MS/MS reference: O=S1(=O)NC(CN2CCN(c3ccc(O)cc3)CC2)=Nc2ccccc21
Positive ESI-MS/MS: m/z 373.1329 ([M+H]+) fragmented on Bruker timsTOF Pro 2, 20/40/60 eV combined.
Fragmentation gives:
{"productMz": [70.0654, 93.0342, 120.0452, 136.0764, 148.0763, 175.0873, 176.0948, 191.1184, 373.1336],
 "I": [22, 3, 24, 4, 29, 4, 13, 65, 100],
 "ion": ["C4H8N+", "C6H5O+", "C7H6NO+", "C8H10NO+", "C9H10NO+", "C10H11N2O+", "C10H12N2O+", "C11H15N2O+", "C18H21N4O3S+"]}
Collision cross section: 183.6
